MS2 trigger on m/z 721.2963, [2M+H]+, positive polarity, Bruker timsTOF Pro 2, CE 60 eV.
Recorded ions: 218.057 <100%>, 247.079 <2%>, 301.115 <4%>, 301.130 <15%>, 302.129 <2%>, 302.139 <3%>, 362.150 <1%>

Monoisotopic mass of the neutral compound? 360.1434
Which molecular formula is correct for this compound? C17H20N4O5
Major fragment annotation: 301.130 C15H17N4O3+, 218.057 C10H8N3O3+
Name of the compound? 1-{1,3-dimethyl-2,4-dioxo-1H,2H,3H,4H-pyrido[2,3-d]pyrimidine-6-carbonyl}piperidin-4-yl acetate
Any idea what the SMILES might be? CC(=O)OC1CCN(C(=O)c2cnc3c(c2)c(=O)n(C)c(=O)n3C)CC1
